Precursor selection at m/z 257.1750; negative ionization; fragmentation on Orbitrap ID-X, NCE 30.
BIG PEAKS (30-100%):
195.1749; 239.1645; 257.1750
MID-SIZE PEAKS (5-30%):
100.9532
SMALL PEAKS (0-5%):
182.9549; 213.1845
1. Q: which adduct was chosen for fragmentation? [M-H]-
2. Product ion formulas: 239.1645 C14H23O3-; 195.1749 C13H23O-
3. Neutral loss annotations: H2O (water) to 239.1645
4. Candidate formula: C14H26O4
5. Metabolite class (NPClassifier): Fatty acids / Fatty Acids and Conjugates
6. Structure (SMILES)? C(CCCCCCC(=O)O)CCCCCC(=O)O
7. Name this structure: Tetradecanedioic acid
